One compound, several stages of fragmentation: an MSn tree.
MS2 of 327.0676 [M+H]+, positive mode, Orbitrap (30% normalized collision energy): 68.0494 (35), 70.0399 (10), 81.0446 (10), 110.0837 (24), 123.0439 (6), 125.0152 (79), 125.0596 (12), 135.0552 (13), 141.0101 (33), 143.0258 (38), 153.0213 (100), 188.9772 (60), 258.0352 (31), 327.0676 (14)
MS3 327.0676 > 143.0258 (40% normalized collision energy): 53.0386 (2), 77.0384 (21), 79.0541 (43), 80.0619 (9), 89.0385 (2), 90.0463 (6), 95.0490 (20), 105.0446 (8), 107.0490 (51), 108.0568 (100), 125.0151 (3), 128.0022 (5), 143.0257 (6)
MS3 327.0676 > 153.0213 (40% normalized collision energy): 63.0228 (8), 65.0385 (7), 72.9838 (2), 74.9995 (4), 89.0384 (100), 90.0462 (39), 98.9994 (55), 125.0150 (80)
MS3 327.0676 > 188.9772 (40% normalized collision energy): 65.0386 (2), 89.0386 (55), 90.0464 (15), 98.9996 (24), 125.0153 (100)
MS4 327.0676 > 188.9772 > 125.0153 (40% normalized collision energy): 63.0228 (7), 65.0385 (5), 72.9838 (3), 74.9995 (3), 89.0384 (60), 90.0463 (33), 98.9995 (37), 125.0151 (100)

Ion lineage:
C13H16ClN4O2S+ -(C6H10N4)-> C7H6ClO2S+ -(O2S)-> C7H6Cl+
Suggest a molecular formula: C13H15ClN4O2S
Putative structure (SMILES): Cc1ccc(Cl)cc1S(=O)(=O)N1CCC(n2ccnn2)C1
